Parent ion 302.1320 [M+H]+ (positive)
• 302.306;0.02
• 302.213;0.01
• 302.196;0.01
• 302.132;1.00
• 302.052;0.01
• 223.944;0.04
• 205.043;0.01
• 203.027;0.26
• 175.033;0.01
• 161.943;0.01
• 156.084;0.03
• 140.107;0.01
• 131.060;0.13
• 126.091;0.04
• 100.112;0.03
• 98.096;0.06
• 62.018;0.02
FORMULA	C16H19N3OS
PRECURSOR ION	C16H20N3OS+
GROUPS	amide; thioether; benzene ring; pyrimidine
SMILES	O=C(CSc1ncnc2ccccc12)N1CCCCCC1
INSTRUMENT	Orbitrap ID-X
COLLISION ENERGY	NCE 20%
